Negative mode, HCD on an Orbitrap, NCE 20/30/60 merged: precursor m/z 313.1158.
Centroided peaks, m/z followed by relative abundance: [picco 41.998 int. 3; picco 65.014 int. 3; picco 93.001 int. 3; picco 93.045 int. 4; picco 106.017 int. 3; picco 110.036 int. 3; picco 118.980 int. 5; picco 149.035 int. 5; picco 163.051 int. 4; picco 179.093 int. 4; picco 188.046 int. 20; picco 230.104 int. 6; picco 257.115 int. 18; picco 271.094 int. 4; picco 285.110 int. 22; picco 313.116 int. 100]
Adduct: [M-H]-
Formula: C13H14N8O2
Smiles: O=c1c(-n2ccnn2)c[nH]n1-c1cc(N2CCOCC2)ncn1
Name: Molidustat
